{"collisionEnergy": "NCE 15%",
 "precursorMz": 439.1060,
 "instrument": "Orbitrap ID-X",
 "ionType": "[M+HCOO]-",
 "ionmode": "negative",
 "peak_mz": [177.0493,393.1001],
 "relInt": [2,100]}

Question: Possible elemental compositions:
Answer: C18H17F3N4OS (+0.7 ppm), C16H22F3N2O2PS (-3.5 ppm), C14H26Cl2F2N2O2S (+4.5 ppm), C13H28Cl2N2O5S (-4.6 ppm), C11H14F4N10S (+4.6 ppm); 93 CHNOPSFCl formulas within 5 ppm
Question: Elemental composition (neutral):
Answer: C18H17F3N4OS
Question: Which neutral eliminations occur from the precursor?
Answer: CH2O2 (formic acid from the adduct) to 393.1001
Question: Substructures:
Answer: amide, pyridine, thiophene, pyrazole, trifluoromethyl
Question: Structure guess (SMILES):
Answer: Cc1nn(CCNC(=O)c2ccc(C(F)(F)F)nc2)c(C)c1-c1ccsc1
